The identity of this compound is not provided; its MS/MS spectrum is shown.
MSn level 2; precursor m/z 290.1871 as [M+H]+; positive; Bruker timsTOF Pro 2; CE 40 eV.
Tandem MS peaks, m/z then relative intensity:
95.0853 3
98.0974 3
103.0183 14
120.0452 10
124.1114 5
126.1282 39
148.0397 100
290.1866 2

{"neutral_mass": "289.1790", "precursor_ion": "C16H24N3O2+", "fragments": "148.0397 C8H6NO2+, 126.1282 C8H16N+, 124.1114 C8H14N+, 120.0452 C7H6NO+, 103.0183 C7H3O+", "formula": "C16H23N3O2", "smiles": "CN1CCCC(CCNC(=O)c2ccc(C(N)=O)cc2)C1"}
